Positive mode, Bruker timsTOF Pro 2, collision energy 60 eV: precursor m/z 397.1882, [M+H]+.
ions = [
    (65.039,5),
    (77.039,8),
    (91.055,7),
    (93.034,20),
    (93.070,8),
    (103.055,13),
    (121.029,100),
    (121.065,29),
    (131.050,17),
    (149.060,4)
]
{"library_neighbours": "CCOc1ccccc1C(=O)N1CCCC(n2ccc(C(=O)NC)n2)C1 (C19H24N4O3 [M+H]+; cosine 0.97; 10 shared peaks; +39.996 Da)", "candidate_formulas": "C12H26FN8O4P (+2.7 ppm), C21H24N4O4 (+2.9 ppm), C19H32ClF2O2P (+3.2 ppm), C16H30FN2O6P (-4.1 ppm), C17H20N10O2 (+9.7 ppm); 97 CHNOPSFCl formulas within 10 ppm", "formula": "C21H24N4O4", "fragments": "131.050 C9H7O+; 121.065 C8H9O+; 121.029 C7H5O2+; 103.055 C8H7+; 93.070 C7H9+; 93.034 C6H5O+; 91.055 C7H7+; 77.039 C6H5+", "diagnostic_ions": "77.039 = phenyl", "smiles": "CCCc1nc(-c2noc(C3CCCN3C(=O)c3ccccc3OCC)n2)co1", "name": "5-[1-(2-ethoxybenzoyl)pyrrolidin-2-yl]-3-(2-propyl-1,3-oxazol-4-yl)-1,2,4-oxadiazole"}
